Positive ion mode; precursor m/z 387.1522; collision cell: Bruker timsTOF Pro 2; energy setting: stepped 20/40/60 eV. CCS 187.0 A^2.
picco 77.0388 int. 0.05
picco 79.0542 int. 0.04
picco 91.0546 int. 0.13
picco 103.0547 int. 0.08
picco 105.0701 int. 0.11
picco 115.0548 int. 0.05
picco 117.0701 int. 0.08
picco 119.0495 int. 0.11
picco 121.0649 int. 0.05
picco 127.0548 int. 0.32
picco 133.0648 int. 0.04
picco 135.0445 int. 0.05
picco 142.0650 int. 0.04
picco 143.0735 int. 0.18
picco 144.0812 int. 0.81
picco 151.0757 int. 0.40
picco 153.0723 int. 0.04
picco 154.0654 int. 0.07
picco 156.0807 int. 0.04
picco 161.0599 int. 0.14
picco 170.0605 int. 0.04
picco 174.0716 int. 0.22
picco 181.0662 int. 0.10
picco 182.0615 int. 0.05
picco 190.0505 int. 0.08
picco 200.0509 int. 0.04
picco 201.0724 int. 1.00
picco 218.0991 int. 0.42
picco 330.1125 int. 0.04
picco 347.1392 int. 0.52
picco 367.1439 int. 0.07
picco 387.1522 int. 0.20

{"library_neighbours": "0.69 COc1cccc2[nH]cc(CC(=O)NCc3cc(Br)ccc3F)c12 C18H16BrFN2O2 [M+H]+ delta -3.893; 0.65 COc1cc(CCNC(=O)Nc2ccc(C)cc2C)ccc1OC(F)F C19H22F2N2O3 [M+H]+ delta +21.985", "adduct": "[M+H]+", "candidate_formulas": "C12H23FN4O9 (0.0 ppm), C21H20F2N2O3 (+1.9 ppm), C17H19FN8S (+3.1 ppm), C14H23FN8S2 (-5.7 ppm); 120 CHNOPSFCl formulas within 10 ppm", "formula": "C21H20F2N2O3", "diagnostic_ions": "91.0546 = benzyl/tropylium", "smiles": "COc1cc(CCNC(=O)Nc2cccc3ccccc23)ccc1OC(F)F"}
